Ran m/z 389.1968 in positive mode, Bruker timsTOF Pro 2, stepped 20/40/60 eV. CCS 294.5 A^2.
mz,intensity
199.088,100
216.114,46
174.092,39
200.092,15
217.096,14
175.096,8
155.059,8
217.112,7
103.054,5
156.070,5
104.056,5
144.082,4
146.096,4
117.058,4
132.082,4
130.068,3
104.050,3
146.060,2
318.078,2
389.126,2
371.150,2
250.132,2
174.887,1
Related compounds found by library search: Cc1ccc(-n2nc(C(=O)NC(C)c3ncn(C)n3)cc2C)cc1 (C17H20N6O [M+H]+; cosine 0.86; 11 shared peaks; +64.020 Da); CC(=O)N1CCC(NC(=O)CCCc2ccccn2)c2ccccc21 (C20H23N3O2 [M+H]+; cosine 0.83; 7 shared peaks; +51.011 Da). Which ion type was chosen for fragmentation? [M+H]+. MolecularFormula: C23H24N4O2. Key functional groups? amide; lactam; benzene ring; pyrazole. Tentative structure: c12cc(C(C)NC(=O)c3cc(C)n(-c4ccc(C)cc4)n3)ccc1NC(=O)CC2. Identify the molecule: 5-methyl-1-(4-methylphenyl)-N-[1-(2-oxo-1,2,3,4-tetrahydroquinolin-6-yl)ethyl]-1H-pyrazole-3-carboxamide.
